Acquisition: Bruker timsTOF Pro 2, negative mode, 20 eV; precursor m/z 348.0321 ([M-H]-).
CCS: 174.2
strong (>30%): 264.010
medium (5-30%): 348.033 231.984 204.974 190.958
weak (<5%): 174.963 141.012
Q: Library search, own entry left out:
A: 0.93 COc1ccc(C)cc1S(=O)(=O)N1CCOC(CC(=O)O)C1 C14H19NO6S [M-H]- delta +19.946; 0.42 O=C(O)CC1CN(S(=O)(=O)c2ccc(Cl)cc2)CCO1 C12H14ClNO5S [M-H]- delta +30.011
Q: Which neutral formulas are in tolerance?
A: C12H5F6N5O (-1.3 ppm), C13H16ClNO6S (+2.0 ppm), C22H7NO4 (+5.4 ppm), C15H4FN7O3 (+9.8 ppm); 117 CHNOPSFCl formulas within 10 ppm
Q: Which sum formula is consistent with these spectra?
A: C13H16ClNO6S
Q: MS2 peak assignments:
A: 264.010 C9H11ClNO4S-, 231.984 C8H7ClNO3S-, 204.974 C7H6ClO3S-, 190.958 C6H4ClO3S-
Q: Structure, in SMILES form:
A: S(=O)(=O)(c1ccc(Cl)cc1OC)N1CCOC(CC(=O)O)C1
